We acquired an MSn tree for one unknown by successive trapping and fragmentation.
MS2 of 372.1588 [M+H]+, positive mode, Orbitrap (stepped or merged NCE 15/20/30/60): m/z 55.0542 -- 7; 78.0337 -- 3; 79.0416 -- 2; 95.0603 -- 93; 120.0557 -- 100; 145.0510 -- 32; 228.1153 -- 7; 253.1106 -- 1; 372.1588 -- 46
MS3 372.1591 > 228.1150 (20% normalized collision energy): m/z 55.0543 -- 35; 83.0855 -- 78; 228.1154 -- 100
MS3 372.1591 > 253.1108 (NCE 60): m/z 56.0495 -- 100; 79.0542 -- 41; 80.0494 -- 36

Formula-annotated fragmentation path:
C19H23ClN5O+ -(C6H5N3)-> C13H18ClN2O+
{"formula": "C19H22ClN5O", "smiles": "N#CNC(=NCCCCCCOc1ccc(Cl)cc1)Nc1ccncc1"}
